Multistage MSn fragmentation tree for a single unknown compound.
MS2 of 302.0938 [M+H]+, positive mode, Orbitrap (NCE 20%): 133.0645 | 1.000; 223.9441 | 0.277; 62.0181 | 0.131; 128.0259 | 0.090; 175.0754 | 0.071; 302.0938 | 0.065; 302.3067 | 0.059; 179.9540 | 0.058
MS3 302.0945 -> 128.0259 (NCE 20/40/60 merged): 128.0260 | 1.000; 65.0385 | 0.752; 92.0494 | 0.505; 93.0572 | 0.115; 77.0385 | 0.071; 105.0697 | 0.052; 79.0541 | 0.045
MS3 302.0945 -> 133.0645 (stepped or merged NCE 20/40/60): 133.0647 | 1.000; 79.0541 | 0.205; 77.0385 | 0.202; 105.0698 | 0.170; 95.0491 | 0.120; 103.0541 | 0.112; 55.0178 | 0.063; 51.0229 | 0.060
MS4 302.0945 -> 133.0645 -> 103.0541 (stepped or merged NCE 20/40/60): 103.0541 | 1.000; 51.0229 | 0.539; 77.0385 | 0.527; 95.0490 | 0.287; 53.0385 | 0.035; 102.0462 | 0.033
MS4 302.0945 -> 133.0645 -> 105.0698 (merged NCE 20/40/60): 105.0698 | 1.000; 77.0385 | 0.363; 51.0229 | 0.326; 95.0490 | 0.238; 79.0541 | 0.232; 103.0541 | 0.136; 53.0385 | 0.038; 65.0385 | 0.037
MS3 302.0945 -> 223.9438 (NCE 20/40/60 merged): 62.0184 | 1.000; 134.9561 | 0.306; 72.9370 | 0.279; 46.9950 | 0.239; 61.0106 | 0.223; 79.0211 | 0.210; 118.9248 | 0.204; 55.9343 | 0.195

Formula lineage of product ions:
C17H17ClNO2+ -(C11H10O2)-> C6H7ClN+
C17H17ClNO2+ -(C8H8ClNO)-> C9H9O+ -(CH2O)-> C8H7+
C17H17ClNO2+ -(C8H8ClNO)-> C9H9O+ -(CO)-> C8H9+
Elemental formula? C17H16ClNO2
What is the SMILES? Clc1ccccc1NC(=O)CCc1ccc2c(c1)CCO2
